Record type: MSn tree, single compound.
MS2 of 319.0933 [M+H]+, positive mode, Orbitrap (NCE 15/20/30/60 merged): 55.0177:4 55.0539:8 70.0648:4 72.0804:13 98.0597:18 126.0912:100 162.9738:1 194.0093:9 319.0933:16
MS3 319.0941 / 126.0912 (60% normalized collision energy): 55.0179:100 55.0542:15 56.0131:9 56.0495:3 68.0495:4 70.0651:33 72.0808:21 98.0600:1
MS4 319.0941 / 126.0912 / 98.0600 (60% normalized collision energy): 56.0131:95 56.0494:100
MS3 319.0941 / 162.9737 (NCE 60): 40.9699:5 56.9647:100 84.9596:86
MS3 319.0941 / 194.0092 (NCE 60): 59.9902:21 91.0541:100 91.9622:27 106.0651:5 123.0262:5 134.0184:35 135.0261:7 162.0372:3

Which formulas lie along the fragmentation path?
C16H19N2OS2+, minus C9H7NS2 gives C7H12NO+, minus C2H4 gives C5H8NO+
C16H19N2OS2+, minus C7H11NO gives C9H8NS2+
FORMULA: C16H18N2OS2
NAME: 3-oxo-3-(1-pyrrolidinyl)propyl 4-phenyl-1,3-thiazol-2-yl sulfide
SMILES: O=C(CCSc1nc(-c2ccccc2)cs1)N1CCCC1
